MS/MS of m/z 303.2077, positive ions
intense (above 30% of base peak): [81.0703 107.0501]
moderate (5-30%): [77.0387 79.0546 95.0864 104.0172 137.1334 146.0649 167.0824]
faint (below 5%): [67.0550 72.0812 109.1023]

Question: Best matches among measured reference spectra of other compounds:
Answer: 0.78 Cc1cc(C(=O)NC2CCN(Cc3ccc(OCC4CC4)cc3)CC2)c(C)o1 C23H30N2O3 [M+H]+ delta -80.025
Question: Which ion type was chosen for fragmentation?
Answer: [M+H]+
Question: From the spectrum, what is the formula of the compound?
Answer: C18H26N2O2
Question: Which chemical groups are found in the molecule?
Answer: phenol; urea; benzene ring
Question: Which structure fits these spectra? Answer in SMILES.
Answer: CC1(C)C2CCC1(C)C(NC(=O)NCc1cccc(O)c1)C2
Question: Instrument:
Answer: Bruker timsTOF Pro 2
Question: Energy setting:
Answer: 40 eV
Question: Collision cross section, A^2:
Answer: 176.4
